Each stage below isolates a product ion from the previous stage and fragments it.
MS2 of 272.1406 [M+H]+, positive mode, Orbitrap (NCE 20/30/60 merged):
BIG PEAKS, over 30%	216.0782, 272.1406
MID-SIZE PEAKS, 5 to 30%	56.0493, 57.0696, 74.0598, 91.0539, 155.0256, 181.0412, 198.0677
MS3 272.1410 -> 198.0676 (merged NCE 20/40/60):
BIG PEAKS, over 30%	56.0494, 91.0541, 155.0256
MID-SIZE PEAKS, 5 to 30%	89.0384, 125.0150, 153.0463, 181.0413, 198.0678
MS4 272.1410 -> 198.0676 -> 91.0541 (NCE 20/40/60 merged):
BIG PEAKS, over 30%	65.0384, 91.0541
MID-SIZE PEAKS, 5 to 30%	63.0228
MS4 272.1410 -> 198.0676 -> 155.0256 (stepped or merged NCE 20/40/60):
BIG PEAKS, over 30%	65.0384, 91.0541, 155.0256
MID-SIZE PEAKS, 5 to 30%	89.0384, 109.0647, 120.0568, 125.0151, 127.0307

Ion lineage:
C14H23ClNO2+ -(C4H10O)-> C10H13ClNO+ -(C3H6ClNO)-> C7H7+
C14H23ClNO2+ -(C4H10O)-> C10H13ClNO+ -(C2H5N)-> C8H8ClO+
Empirical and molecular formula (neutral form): C14H22ClNO2
Can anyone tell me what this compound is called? Bupranolol
Tentative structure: C(Oc1cc(C)ccc1Cl)C(O)CNC(C)(C)C
